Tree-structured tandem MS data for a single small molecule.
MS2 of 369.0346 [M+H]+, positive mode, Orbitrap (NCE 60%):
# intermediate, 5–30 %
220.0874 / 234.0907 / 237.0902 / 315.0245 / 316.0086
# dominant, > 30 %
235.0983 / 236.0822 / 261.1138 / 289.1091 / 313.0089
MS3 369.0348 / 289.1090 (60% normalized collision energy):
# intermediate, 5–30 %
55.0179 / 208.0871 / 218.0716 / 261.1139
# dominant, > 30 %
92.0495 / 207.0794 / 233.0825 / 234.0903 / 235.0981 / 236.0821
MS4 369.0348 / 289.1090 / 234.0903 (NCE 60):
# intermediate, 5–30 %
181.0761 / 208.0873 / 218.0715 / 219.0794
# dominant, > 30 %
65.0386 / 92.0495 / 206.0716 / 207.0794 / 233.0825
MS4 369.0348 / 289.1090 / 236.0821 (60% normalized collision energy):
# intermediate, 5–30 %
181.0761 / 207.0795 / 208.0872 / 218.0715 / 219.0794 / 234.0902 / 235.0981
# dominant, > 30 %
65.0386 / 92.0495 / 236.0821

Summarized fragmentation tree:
C17H14BrN4O+, minus BrH gives C17H13N4O+, minus C3H3N gives C14H10N3O+
{"formula": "C17H13BrN4O", "np_class": "Alkaloids; Anthranilic acid alkaloids; Acridone alkaloids", "smiles": "C=CC(=O)Nc1ccc2ncnc(Nc3cccc(Br)c3)c2c1", "reported_from": "Homo sapiens"}
